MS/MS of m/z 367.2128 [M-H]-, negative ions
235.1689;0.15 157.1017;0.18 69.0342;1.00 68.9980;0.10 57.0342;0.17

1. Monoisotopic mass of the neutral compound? 368.2199
2. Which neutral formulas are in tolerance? C16H28F4N4O (+0.4 ppm), C20H32O6 (+0.5 ppm), C21H36OS2 (-1.9 ppm); 23 CHNOPSFCl formulas within 5 ppm
3. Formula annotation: C20H32O6
4. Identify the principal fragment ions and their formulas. 157.1017 C12H13-, 69.0342 C4H5O-, 68.9980 C3HO2-, 57.0342 C3H5O-
5. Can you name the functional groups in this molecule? carboxylic acid; alcohol
6. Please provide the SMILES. C=C1CCC2C(C)(CO)C(O)CCC2(C)C1CC=C(C(=O)O)C(O)CO
7. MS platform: Orbitrap ID-X
8. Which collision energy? 60% (normalized)
